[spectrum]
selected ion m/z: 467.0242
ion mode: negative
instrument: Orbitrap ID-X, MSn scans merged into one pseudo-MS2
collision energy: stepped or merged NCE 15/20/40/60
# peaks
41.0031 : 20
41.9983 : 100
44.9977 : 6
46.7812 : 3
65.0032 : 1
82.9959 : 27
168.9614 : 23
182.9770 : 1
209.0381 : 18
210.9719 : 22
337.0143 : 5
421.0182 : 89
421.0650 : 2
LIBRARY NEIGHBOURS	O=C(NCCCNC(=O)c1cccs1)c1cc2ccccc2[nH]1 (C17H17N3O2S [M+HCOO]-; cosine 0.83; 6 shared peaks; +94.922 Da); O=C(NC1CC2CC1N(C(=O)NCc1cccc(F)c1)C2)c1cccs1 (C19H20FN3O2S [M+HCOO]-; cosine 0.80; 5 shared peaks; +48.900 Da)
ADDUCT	[M+HCOO]-
FORMULA	C19H16Cl2N2O3S
FRAGMENTS	421.0182 C19H15Cl2N2O3S-; 337.0143 C15H11Cl2N2O3-; 82.9959 C4H3S-; 41.9983 CNO-; 41.0031 C2HO-
SMILES	O=C(NCCCNC(=O)c1cccs1)c1ccc(-c2ccc(Cl)c(Cl)c2)o1
